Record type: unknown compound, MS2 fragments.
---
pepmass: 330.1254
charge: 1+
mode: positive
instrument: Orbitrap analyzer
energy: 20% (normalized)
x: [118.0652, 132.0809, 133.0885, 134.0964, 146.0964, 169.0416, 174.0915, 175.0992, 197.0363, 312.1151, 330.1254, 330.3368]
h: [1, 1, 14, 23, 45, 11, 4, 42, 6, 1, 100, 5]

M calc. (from [M+H]+): 330.1254 - 1.0073 = 329.1181 Da
formula_candidates=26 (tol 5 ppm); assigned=C19H20ClNO2; error=-0.4 ppm; rdbe=10
Annotated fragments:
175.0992 C11H13NO+, loss of C8H8ClO
169.0416 C9H10ClO+, loss of C10H11NO
146.0964 C10H12N+, loss of C9H9ClO2
134.0964 C9H12N+, loss of C10H9ClO2
133.0885 C9H11N+, loss of C10H10ClO2
Suggested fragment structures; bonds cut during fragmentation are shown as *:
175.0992 *CC(=O)N1c2ccccc2CC1C
169.0416 *COc1cc(C)c(Cl)c(C)c1
134.0964 *N1c2ccccc2CC1C
133.0885 *N1c2ccccc2CC1C
The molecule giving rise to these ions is Cc1cc(OCC(=O)N2c3ccccc3CC2C)cc(C)c1Cl (C19H20ClNO2).
